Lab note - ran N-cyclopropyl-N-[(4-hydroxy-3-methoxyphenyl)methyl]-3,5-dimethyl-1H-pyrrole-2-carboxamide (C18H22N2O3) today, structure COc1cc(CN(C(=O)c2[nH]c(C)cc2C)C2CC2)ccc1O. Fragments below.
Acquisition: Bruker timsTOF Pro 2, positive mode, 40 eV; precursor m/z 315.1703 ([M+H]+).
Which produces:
m/z  relative abundance  assignment
137.0608  100  C8H9O2+
122.0609  32  C7H8NO+
122.0372  16  C7H6O2+
94.0422  6  C6H6O+
94.0660  2  C6H8N+
CCS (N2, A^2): 246.3
